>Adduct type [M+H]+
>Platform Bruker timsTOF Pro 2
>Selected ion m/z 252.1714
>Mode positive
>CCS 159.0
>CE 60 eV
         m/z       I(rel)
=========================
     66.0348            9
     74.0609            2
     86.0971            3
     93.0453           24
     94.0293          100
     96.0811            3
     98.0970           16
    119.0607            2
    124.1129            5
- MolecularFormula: C13H21N3O2
- Candidate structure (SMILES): O=C(NC(CO)CN1CCCCC1)c1ccc[nH]1
